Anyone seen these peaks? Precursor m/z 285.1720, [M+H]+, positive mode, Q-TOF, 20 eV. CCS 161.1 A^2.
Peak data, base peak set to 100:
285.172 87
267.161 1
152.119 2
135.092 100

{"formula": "C16H20N4O", "smiles": "O=C(CCc1ccncc1)NCc1cc2n(n1)CCCC2"}
